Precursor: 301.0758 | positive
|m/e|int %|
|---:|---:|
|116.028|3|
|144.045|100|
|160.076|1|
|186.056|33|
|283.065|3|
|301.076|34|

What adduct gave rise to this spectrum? [M+H]+
Identify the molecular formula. C14H12N4O2S
Main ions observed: 186.056 C11H8NO2+, 144.045 C9H6NO+, 116.028 C3H6N3S+
Give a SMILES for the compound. Cc1nnc(NC(=O)c2c(-c3ccccc3)noc2C)s1
Proposed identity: 5-methyl-N-(5-methyl-1,3,4-thiadiazol-2-yl)-3-phenyl-1,2-oxazole-4-carboxamide
Instrument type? Bruker timsTOF Pro 2
Energy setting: 20 eV
CCS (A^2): 163.1
